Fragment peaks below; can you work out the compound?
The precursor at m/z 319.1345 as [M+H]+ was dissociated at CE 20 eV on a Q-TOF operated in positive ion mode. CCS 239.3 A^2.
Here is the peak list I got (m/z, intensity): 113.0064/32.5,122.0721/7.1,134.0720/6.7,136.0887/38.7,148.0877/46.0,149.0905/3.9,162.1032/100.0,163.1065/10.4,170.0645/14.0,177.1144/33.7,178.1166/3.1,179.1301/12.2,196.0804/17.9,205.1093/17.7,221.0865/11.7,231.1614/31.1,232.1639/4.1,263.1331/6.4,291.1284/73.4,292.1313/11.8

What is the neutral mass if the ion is [M+H]+? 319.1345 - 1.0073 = 318.1272 Da.
At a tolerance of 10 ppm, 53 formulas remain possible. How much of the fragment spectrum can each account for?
C12H23N4O2PS -2.2 ppm, 70%
C14H18N6OS +3.0 ppm, 80%
C13H20ClFN4O2 +4.2 ppm, 70%
C12H20FN4O3P +4.8 ppm, 72%
Fragments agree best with C14H18N6OS, which has 9 rings plus double bonds and a +3.0 ppm error.
Top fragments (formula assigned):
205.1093 C10H13N4O+, loss of C4H6N2S
179.1301 C9H15N4+, loss of C5H4N2OS
177.1144 C9H13N4+, loss of C5H6N2OS
162.1032 C9H12N3+, loss of C5H7N3OS
148.0877 C8H10N3+, loss of C6H9N3OS
Fragment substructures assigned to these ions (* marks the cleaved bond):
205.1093 *C(=O)N1CCCN(c2cccnn2)CC1
179.1301 *N1CCCN(c2cccnn2)CC1
177.1144 *N1CCCN(c2cccnn2)CC1
162.1032 *CCCN(CC*)c1cccnn1
Best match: O=C(c1snnc1CC)N1CCCN(c2cccnn2)CC1 [C14H18N6OS]
